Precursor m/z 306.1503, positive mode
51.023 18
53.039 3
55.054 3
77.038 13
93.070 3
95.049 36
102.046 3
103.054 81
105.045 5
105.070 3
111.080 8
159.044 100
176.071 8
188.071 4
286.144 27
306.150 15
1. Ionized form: [M+H]+
2. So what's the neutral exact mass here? 305.1427
3. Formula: C17H20FNO3
4. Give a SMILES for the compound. Cc1cccc2oc(C(=O)NCC3(CF)CCOCC3)cc12
5. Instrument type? Orbitrap ID-X, MSn scans merged into one pseudo-MS2
6. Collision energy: stepped or merged NCE 20/30/40/60
